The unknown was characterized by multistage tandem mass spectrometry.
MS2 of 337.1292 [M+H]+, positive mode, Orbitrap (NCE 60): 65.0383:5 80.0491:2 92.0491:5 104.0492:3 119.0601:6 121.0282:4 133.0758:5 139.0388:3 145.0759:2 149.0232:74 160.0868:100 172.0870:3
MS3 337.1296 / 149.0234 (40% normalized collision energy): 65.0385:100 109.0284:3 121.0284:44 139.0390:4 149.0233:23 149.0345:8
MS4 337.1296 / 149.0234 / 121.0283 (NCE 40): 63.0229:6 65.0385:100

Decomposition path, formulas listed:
C18H17N4O3+, minus C10H12N4 gives C8H5O3+, minus CO gives C7H5O2+
{"formula": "C18H16N4O3", "smiles": "Cc1cc2ncc3c(n2n1)CCN(C(=O)c1ccc2c(c1)OCO2)C3"}
